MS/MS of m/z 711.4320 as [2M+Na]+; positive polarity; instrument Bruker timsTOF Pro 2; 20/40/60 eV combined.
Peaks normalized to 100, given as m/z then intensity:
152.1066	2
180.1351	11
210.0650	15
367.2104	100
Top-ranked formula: C19H28N4O2
Annotated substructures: alcohol, urea, pyridine, pyrrolidine, imidazole
Translate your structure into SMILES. CC(C)CC1(CO)CCCN1C(=O)NCCc1cn2ccccc2n1
What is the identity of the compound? 2-(hydroxymethyl)-N-(2-{imidazo[1,2-a]pyridin-2-yl}ethyl)-2-(2-methylpropyl)pyrrolidine-1-carboxamide
